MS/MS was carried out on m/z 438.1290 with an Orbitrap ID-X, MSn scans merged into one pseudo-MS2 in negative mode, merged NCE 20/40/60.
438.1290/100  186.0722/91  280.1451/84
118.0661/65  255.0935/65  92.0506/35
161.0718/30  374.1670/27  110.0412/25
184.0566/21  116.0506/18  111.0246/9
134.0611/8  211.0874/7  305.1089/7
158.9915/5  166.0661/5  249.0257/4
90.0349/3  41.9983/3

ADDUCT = [M-H]-
NEUTRAL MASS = 439.1366
FORMULA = C23H22FN3O3S
SMILES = O=C(c1cccc(NS(=O)(=O)c2cccc(F)c2)c1)N1CCN(c2ccccc2)CC1
